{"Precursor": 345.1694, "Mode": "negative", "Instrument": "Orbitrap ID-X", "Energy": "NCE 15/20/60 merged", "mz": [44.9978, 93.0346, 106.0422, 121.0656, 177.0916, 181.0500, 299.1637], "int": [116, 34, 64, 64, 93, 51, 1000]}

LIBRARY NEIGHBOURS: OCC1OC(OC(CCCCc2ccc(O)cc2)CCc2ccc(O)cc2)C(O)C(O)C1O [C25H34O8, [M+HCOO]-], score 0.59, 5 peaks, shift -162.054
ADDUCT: [M+HCOO]-
NEUTRAL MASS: 300.1725
CANDIDATE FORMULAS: C14H24F4O2 (-0.2 ppm), C9H22F2N6O3 (-3.2 ppm), C7H22ClFN10 (+3.5 ppm), C17H23F3O (+3.7 ppm), C19H24O3 (-4.5 ppm); 11 CHNOPSFCl formulas within 5 ppm
FORMULA: C19H24O3
PRECURSOR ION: C20H25O5-
FRAGMENTS: 299.1637 C19H23O3-, 177.0916 C11H13O2-, 121.0656 C8H9O-, 106.0422 C7H6O-, 93.0346 C6H5O-
SMILES: c1cc(O)ccc1CCC(O)CCCCc1ccc(O)cc1
NAME: (+)-Centrolobol
REPORTED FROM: Parthenocissus tricuspidata, Acer maximowiczianum, Centrolobium tomentosum and 5 more
